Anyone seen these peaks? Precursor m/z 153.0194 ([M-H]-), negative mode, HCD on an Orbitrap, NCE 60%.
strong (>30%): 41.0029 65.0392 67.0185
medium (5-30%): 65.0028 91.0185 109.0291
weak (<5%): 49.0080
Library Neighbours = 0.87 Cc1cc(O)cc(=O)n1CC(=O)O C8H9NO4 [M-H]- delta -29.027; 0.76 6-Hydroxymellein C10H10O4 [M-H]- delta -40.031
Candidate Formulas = C7H6O4 (+0.4 ppm), C5H8F2OS (+1.8 ppm)
Formula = C7H6O4
Fragments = 109.0291 C6H5O2-; 91.0185 C6H3O-; 65.0392 C5H5-
Neutral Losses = CO2 (carbon dioxide) to 109.0291
Rdbe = 5
Class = Benzenoids > Benzene and substituted derivatives > Benzoic acids and derivatives
Np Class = Shikimates and Phenylpropanoids; Phenolic acids (C6-C1)
Smiles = Oc1cccc(O)c1C(=O)O
Name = 2,6-DIHYDROXYBENZOIC ACID
Reported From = Olea europaea
